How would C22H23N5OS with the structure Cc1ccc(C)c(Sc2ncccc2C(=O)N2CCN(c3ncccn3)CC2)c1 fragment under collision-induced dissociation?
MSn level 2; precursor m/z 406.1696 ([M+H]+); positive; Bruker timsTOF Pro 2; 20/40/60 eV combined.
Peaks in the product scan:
138.002 = 8 [C6H4NOS+], 148.088 = 10 [C8H10N3+], 179.028 = 10 [C8H7N2OS+], 198.038 = 6 [C12H8NS+], 199.046 = 10 [C12H9NS+], 210.091 = 6, 214.069 = 9 [C13H12NS+], 227.040 = 11, 242.064 = 100 [C14H12NOS+], 244.063 = 7, 300.092 = 12 [C14H14N5OS+], 406.170 = 50 [C22H24N5OS+]
